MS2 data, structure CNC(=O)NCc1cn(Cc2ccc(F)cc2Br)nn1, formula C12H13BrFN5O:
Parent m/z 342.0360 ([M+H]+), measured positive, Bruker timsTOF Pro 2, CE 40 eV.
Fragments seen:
strong (>30%): 161.0645 186.9564 [C7H5BrF+]
medium (5-30%): 134.0532 199.9518 133.0462
weak (<5%): 160.0569
CCS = 167.4
